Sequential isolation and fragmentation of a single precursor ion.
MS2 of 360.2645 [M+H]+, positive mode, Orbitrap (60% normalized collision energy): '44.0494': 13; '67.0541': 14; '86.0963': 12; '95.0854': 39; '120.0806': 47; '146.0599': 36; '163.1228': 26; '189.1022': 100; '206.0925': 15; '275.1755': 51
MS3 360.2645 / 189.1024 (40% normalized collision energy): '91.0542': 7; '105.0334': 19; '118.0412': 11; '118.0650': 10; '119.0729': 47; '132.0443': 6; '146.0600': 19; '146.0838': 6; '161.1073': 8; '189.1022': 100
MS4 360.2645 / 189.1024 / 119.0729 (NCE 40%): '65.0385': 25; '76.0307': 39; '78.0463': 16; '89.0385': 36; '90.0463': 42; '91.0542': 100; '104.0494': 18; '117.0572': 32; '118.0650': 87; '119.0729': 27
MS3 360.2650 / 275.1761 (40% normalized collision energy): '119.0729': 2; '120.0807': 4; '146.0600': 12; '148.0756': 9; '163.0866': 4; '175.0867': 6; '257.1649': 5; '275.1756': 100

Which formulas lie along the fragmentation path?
C21H34N3O2+, minus C10H21NO gives C11H13N2O+, minus C3H4NO gives C8H9N+
C21H34N3O2+, minus C5H11N gives C16H23N2O2+
Q: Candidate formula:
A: C21H33N3O2
Q: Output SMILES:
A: CC(C)N1CCN(c2ccc(C(=O)NCC3CCCCC3O)cc2)CC1
